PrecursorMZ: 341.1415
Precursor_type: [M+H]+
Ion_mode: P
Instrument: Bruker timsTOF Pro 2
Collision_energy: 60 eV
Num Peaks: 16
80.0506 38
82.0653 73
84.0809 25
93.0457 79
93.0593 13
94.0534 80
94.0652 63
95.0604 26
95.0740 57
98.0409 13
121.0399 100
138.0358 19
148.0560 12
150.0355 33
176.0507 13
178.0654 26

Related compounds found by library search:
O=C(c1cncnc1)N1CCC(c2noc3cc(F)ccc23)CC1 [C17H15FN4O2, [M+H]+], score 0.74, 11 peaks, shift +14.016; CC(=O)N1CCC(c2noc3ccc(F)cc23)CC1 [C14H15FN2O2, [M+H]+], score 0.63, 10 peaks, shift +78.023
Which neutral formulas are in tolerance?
C20H21ClN2O (-0.1 ppm), C17H24O5S (-0.7 ppm), C18H17FN4O2 (+2.0 ppm); 63 CHNOPSFCl formulas within 10 ppm
Elemental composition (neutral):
C18H17FN4O2
Which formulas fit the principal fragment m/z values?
176.0507 C10H7FNO+, 150.0355 C8H5FNO+, 148.0560 C9H7FN+, 138.0358 C7H5FNO+, 121.0399 C6H5N2O+, 94.0652 C6H8N+, 84.0809 C5H10N+, 82.0653 C5H8N+
Report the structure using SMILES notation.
O=C(Cc1cncnc1)N1CCC(c2noc3cc(F)ccc23)CC1
